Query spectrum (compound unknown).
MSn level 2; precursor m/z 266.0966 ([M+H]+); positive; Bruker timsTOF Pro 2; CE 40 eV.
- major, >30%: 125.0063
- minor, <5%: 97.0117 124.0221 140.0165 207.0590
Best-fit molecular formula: C12H15N3O2S
Best-matching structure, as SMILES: Cc1ccc(-c2nc(C(C)(C)NC(C)=O)no2)s1
